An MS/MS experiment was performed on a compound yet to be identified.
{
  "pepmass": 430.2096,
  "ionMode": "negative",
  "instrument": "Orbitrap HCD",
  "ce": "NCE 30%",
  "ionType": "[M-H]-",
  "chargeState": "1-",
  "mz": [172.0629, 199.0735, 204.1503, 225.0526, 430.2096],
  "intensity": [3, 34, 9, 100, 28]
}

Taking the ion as [M-H]-, the neutral mass is 430.2096 + 1.0073 = 431.2169 Da.
Accurate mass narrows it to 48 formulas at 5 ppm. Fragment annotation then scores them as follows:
C18H30FN5O6 -2.6 ppm, 98%
C22H25N9O -3.1 ppm, 100%
C24H28F3N3O -3.6 ppm, 98%
Looks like C22H25N9O is the answer: fragments fit, -3.1 ppm, RDBE 15.
Subformula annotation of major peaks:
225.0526 C10H5N6O-, loss of C12H19N3
204.1503 C12H18N3-, loss of C10H6N6O
199.0735 C9H7N6-, loss of C13H17N3O
Cleaved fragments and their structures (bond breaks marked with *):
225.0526 *C(=O)c1[nH]ncc1Nc1ncnc2[nH]ccc12
204.1503 *Nc1ccc(CN2CCN(C)CC2)cc1
199.0735 *c1[nH]ncc1Nc1ncnc2[nH]ccc12
All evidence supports C22H25N9O with the connectivity CN1CCN(Cc2ccc(NC(=O)c3[nH]ncc3Nc3ncnc4[nH]ccc34)cc2)CC1.
